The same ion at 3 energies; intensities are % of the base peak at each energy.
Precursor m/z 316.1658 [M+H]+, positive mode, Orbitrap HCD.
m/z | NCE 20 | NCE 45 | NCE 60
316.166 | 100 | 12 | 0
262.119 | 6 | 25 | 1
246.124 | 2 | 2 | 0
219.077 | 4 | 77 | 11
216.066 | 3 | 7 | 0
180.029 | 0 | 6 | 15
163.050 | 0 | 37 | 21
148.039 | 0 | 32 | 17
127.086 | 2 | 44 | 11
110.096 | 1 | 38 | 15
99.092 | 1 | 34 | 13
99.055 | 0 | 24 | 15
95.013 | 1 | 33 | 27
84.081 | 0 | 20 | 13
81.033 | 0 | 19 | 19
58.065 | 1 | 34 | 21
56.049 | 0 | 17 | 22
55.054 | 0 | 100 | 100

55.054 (C4H7+) becomes the base peak at high energy, while 316.166 (C17H22N3O3+) holds that role at low energy.
fragments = 262.119 C13H16N3O3+, 219.077 C11H11N2O3+, 163.050 C8H7N2O2+, 148.039 C8H6NO2+, 127.086 C6H11N2O+, 110.096 C7H12N+, 99.092 C5H11N2+, 84.081 C5H10N+
formula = C17H21N3O3
smiles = O=C(c1cc(-c2ccco2)on1)N1CCCN(C2CCC2)CC1
